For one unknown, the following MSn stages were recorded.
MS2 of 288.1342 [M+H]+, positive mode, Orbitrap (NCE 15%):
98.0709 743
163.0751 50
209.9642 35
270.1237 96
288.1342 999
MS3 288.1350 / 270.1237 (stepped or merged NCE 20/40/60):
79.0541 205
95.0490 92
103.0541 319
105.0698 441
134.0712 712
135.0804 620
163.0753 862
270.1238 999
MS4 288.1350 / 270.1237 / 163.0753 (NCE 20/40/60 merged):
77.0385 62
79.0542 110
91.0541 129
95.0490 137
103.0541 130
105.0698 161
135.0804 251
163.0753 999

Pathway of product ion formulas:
C15H18N3O3+, minus H2O gives C15H16N3O2+, minus C5H5N3 gives C10H11O2+
Formula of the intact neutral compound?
C15H17N3O3
Which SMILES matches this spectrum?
COc1ccc2c(c1)CC(C(=O)Nc1cc(C)[nH]n1)CO2
